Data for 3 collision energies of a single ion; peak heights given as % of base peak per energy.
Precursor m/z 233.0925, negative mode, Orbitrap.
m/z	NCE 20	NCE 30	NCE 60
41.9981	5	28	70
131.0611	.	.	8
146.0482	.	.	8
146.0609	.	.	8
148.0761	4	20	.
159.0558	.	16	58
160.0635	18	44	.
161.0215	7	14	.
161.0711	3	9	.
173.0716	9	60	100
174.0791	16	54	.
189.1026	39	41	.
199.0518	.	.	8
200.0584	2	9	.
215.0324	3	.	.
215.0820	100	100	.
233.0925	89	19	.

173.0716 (C10H9N2O-) becomes the base peak at high energy, while 215.0820 (C12H11N2O2-) holds that role at low energy.
Question: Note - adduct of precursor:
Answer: [M-H]-
Question: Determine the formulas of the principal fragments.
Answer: 215.0820 C12H11N2O2-, 189.1026 C11H13N2O-, 174.0791 C10H10N2O-, 173.0716 C10H9N2O-, 160.0635 C9H8N2O-, 159.0558 C9H7N2O-
Question: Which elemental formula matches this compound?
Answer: C12H14N2O3
Question: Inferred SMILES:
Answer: Cc1nc2onc(C)c2c(C)c1CCC(=O)O
Question: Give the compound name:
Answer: 3-{trimethyl-[1,2]oxazolo[5,4-b]pyridin-5-yl}propanoic acid
